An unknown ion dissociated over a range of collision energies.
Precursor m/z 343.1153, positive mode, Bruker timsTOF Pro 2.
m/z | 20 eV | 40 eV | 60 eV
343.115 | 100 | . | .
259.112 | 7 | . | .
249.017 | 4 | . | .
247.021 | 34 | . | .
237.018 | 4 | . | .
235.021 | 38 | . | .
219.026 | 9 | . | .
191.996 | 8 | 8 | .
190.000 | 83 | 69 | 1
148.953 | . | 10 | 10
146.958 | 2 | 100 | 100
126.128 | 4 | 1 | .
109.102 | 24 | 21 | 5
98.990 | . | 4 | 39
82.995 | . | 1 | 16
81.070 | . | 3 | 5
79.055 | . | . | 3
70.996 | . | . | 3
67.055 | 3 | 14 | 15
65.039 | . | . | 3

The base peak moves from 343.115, C15H23N2O3S2+, at the lowest energy to 146.958, C4H3O2S2+, at the highest.
{"adduct": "[M+H]+", "fragments": "247.021 C8H11N2O3S2+; 190.000 C6H8NO2S2+; 146.958 C4H3O2S2+; 109.102 C8H13+; 82.995 C4H3S+; 67.055 C5H7+", "formula": "C15H22N2O3S2", "smiles": "CC(NS(=O)(=O)c1cccs1)C(=O)NCCC1=CCCCC1", "name": "N-[2-(cyclohex-1-en-1-yl)ethyl]-2-(thiophene-2-sulfonamido)propanamide"}
